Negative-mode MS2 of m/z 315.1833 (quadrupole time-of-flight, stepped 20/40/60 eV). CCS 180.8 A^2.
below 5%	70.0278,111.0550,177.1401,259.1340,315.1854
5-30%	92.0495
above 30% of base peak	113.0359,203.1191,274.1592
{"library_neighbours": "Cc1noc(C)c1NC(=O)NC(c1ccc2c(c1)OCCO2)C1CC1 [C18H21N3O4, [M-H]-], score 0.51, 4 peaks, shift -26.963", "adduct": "[M-H]-", "candidate_formulas": "C17H24N4O2 (+2.1 ppm), C14H28N4O2S (-8.6 ppm), C15H23F3N4 (+9.8 ppm); 18 CHNOPSFCl formulas within 10 ppm", "formula": "C17H24N4O2", "smiles": "Cc1noc(C)c1NC(=O)NCC(Nc1ccccc1)C(C)C"}
